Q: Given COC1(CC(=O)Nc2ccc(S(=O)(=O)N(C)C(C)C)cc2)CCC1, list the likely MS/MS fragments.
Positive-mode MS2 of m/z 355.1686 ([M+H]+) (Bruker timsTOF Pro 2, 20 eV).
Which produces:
72.081 (27, C4H10N+), 85.065 (49, C5H9O+), 95.050 (27, C6H7O+), 127.076 (214, C7H11O2+), 156.012 (191, C6H6NO2S+), 186.092 (31, C12H12NO+), 187.054 (247), 187.100 (224, C12H13NO+), 188.107 (213, C12H14NO+), 213.034 (33), 217.134 (37), 218.120 (92), 239.086 (40, C11H15N2O2S+), 250.053 (63, C12H12NO3S+), 281.096 (972, C13H17N2O3S+), 282.080 (999, C13H16NO4S+), 284.080 (100), 313.122 (231, C14H21N2O4S+), 323.142 (122, C16H23N2O3S+), 355.169 (184, C17H27N2O4S+)
